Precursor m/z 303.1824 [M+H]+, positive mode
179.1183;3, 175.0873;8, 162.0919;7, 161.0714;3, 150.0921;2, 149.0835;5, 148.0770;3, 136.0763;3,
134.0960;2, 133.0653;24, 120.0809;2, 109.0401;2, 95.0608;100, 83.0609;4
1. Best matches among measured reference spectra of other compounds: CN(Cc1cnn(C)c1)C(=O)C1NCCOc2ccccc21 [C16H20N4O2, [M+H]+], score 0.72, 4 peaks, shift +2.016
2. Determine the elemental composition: C16H22N4O2
3. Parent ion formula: C16H23N4O2+
4. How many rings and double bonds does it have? 8
5. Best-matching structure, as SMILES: CC(=O)NCc1ccc(C2CCCN2Cc2cncn2C)o1
6. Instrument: Bruker timsTOF Pro 2
7. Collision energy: 40 eV
8. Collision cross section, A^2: 164.7
